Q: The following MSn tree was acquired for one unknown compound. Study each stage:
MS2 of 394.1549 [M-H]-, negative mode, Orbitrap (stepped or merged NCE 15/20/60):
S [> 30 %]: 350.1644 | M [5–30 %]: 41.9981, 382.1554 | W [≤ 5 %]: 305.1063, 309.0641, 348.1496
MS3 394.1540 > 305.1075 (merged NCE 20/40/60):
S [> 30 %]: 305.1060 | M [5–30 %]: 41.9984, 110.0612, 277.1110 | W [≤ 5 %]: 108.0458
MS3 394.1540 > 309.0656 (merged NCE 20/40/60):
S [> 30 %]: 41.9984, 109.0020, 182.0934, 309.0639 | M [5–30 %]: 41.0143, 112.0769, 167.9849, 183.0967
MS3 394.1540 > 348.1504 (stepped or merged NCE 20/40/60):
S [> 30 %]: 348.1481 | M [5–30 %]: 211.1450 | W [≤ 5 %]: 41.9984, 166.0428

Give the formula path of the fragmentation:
C19H25ClN3O4- -(C3H7NO2)-> C16H18ClN2O2-
C19H25ClN3O4- -(CH2O2)-> C18H23ClN3O2-
Formula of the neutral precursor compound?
C19H26ClN3O4
Canonical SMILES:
CCC(NC(=O)C1CCN(C(=O)N(C)C)CC1)(C(=O)O)c1ccc(Cl)cc1
